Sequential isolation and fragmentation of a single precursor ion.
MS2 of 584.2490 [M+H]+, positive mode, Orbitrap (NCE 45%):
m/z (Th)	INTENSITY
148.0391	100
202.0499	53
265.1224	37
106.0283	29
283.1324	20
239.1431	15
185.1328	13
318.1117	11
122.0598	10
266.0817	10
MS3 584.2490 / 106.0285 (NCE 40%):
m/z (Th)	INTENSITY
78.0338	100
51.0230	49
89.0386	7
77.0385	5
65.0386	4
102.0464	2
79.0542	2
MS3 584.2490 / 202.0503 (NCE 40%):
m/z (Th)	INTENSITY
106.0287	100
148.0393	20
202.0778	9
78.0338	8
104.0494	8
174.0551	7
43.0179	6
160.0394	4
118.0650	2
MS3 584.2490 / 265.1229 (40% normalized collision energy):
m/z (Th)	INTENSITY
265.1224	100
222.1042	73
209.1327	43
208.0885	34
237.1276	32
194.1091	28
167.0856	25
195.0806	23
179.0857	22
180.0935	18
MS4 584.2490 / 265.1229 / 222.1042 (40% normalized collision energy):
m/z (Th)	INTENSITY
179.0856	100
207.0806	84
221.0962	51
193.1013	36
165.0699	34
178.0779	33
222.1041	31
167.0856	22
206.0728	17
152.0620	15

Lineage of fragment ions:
C31H38NO10+, minus C20H30O7 gives C11H8NO3+
FORMULA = C31H37NO10
SMILES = C12(C)CCC(OC(C)=O)C(C)(COC(C)=O)C1CC(OC(C)=O)C1(C)Oc3cc(-c4cccnc4)oc(=O)c3C(O)C21
NAME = Pyripyropene A
